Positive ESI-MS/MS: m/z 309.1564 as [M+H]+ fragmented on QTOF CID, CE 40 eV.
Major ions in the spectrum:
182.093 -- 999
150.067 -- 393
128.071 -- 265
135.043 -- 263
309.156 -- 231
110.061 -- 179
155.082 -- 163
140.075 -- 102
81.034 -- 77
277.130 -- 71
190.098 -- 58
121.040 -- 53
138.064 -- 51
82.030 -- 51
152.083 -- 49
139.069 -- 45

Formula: C14H20N4O4
Smiles: C1N(c2cc(OC)nc(COC)n2)CC12CC(O)CNC2=O
